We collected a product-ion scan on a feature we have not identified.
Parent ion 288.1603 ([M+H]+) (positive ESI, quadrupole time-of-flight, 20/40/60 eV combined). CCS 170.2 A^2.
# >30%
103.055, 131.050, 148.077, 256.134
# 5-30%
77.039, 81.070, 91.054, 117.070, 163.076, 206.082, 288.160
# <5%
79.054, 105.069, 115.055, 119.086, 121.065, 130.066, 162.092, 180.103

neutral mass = 287.1521
precursor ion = C17H22NO3+
fragments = 256.134 C16H18NO2+, 163.076 C10H11O2+, 148.077 C9H10NO+, 131.050 C9H7O+, 103.055 C8H7+
neutral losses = CH4O (methanol) to 256.134
diagnostic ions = 91.054 = benzyl/tropylium; 77.039 = phenyl
formula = C17H21NO3
rdbe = 8
groups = ester; amide; methoxy; benzene ring
smiles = N(CCc1ccc(C(=O)OC)cc1)C(=O)C1CC=CCC1
